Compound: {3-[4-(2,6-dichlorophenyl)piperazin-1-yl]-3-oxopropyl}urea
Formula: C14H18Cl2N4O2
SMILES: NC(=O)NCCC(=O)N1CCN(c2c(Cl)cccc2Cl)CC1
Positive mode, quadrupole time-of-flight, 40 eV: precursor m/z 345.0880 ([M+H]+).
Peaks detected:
M/Z,Rel. Int.,annotation
167.082,10,
188.004,54,C8H8Cl2N+
215.014,5,C9H9Cl2N2+
229.030,10,C10H11Cl2N2+
231.046,100,C10H13Cl2N2+
257.025,19,C11H11Cl2N2O+
285.020,9,C12H11Cl2N2O2+
285.056,24,C13H15Cl2N2O+
Collision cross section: 179.6
